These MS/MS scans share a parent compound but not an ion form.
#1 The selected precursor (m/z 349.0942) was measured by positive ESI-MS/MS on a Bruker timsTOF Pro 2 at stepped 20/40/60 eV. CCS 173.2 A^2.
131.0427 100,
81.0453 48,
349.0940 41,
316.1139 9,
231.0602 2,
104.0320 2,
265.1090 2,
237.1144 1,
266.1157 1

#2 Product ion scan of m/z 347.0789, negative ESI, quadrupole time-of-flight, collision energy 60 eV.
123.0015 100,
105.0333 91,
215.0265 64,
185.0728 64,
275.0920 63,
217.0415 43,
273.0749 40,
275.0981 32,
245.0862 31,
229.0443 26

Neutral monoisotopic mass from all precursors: 348.0869 from 349.0942 as [M+H]+, 348.0862 from 347.0789 as [M-H]-.
Formula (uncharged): C16H14F2N4OS
Fragment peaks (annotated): from the [M+H]+ precursor, 131.0427 C5H5F2N2+; 81.0453 C4H5N2+
Can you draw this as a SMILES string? Cc1c(-c2ccccc2)[nH]c(SCc2nccn2C(F)F)nc1=O
